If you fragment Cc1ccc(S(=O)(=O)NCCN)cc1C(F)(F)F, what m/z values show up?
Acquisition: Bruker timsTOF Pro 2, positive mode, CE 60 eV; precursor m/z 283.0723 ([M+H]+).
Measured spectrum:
strong (>30%): 109.046
medium (5-30%): 83.029 99.024 119.030 139.036 [C8H5F2+] 159.042 [C8H6F3+]
weak (<5%): 89.039 [C7H5+] 147.036
